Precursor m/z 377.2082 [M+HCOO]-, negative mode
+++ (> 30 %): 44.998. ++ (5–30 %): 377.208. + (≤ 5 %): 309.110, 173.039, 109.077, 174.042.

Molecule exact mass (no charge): 332.2100. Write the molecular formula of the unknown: C19H28N2O3. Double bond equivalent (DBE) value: 7. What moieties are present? methoxy, urea, benzene ring. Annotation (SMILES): COc1cc(CNC(=O)NC2CCCC23CCOCC3)ccc1C. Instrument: Orbitrap ID-X, MSn scans merged into one pseudo-MS2. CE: NCE 15/20/40/60 merged.
